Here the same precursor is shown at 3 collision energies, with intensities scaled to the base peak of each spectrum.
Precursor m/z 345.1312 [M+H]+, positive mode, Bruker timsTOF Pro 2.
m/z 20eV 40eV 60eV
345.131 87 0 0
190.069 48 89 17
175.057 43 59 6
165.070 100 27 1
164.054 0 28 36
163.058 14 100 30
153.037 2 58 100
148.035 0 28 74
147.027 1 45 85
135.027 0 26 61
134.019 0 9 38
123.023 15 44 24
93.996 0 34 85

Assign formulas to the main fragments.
190.069 C11H12NS+, 175.057 C11H11S+, 164.054 C9H10NS+, 163.058 C10H11S+, 153.037 C8H9OS+, 148.035 C9H8S+, 147.027 C9H7S+, 135.027 C8H7S+
From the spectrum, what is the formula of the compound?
C15H24N2O3S2
Predicted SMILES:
CC(C)N(C)S(=O)(=O)N1CCC2(CC1)OCCc1ccsc12
